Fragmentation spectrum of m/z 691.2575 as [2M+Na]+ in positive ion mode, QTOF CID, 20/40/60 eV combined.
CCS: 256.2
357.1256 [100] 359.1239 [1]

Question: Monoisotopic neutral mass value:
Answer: 334.1351
Question: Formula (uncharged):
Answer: C17H22N2O3S
